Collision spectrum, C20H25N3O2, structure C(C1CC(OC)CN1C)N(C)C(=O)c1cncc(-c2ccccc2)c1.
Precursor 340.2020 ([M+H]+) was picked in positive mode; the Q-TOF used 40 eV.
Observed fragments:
intense [above 30% of base peak] | 182.061 [C12H8NO+]; 154.066 [C11H8N+]; 128.108 [C7H14NO+]; 96.081 [C6H10N+]
moderate [5-30%] | 213.103 [C13H13N2O+]; 184.076 [C12H10NO+]; 114.092 [C6H12NO+]; 94.066 [C6H8N+]; 82.066 [C5H8N+]; 81.058 [C5H7N+]
faint [below 5%] | 127.055; 113.085 [C6H11NO+]; 100.076 [C5H10NO+]; 85.066 [C5H9O+]; 80.051 [C5H6N+]; 79.055 [C6H7+]; 68.051 [C4H6N+]
CCS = 186.8
